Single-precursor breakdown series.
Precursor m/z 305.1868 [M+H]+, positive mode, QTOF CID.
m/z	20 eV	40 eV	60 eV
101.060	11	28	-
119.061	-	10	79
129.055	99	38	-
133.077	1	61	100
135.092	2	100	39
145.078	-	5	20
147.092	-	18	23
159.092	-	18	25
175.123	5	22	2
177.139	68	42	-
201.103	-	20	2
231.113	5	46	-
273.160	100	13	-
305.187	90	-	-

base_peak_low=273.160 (C16H21N2O2+); base_peak_high=133.077 (C8H9N2+)
fragments	273.160 C16H21N2O2+, 231.113 C13H15N2O2+, 201.103 C12H13N2O+, 177.139 C11H17N2+, 175.123 C11H15N2+, 159.092 C10H11N2+, 147.092 C9H11N2+, 145.078 C9H9N2+
formula	C17H24N2O3
smiles	COC(=O)CC(C)C(=O)N1c2ccccc2N(C)CCC1C
